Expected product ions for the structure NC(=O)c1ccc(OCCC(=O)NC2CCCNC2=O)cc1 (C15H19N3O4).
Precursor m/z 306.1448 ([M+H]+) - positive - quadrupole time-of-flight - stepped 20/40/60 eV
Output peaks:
70.0665	8	C4H8N+
97.0770	2	C5H9N2+
98.0611	10	C5H8NO+
107.0499	4	C7H7O+
115.0874	13	C5H11N2O+
121.0297	5	C7H5O2+
123.0925	5	C7H11N2+
141.1031	8	C7H13N2O+
149.0605	4	C9H9O2+
151.0873	7	C8H11N2O+
169.0981	58	C8H13N2O2+
289.1193	100	C15H17N2O4+
Collision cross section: 160.3
